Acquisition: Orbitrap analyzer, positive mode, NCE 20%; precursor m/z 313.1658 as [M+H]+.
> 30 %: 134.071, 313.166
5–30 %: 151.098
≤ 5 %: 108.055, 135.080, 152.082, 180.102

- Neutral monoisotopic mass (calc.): 312.1586
- State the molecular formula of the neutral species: C17H20N4O2
- SMILES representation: CCOc1ccc(CC(=O)NC2CN(c3cnccn3)C2)cc1
- Name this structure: 2-(4-ethoxyphenyl)-N-[1-(pyrazin-2-yl)azetidin-3-yl]acetamide
